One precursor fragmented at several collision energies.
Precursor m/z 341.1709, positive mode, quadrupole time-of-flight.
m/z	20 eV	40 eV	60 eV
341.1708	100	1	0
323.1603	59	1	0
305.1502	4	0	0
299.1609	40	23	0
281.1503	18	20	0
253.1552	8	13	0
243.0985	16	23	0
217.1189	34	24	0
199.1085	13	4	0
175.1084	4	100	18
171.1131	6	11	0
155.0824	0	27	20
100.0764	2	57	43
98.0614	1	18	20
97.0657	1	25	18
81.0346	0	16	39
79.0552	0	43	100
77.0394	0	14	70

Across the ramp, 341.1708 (C16H25N2O6+) is the base peak at the low end and 79.0552 (C6H7+) at the high end.
- What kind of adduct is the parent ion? [M+H]+
- Main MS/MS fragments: 323.1603 C16H23N2O5+; 299.1609 C14H23N2O5+; 281.1503 C14H21N2O4+; 253.1552 C13H21N2O3+; 243.0985 C10H15N2O5+; 217.1189 C9H17N2O4+; 199.1085 C9H15N2O3+; 175.1084 C7H15N2O3+
- Which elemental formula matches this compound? C16H24N2O6
- Annotated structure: CC(=O)N(CC(=O)O)CC1CN(C(=O)C2CC3CCC2O3)CCO1
